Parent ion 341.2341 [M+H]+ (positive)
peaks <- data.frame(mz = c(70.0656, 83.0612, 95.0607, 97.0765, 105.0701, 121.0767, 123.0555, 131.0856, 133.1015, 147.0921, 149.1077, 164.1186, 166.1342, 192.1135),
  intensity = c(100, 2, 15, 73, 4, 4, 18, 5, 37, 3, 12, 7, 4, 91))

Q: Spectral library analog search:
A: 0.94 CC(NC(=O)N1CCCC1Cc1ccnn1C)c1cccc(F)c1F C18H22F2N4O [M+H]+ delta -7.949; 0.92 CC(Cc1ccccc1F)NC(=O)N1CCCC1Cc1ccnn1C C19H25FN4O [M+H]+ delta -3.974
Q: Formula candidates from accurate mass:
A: C20H28N4O (+1.5 ppm), C14H30F2N4O3 (-5.2 ppm), C16H34ClFN2O2 (-7.2 ppm); 22 CHNOPSFCl formulas within 10 ppm
Q: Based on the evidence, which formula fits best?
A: C20H28N4O
Q: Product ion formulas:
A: 192.1135 C10H14N3O+; 97.0765 C5H9N2+; 70.0656 C4H8N+
Q: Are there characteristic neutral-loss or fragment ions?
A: 70.0656 = pyrrolinium (proline/pyrrolidine immonium)
Q: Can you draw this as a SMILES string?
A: C1(Cc2ccnn2C)CCCN1C(=O)NCCc1c(C)cccc1C
Q: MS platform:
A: Bruker timsTOF Pro 2
Q: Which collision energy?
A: 40 eV
Q: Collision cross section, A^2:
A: 174.2
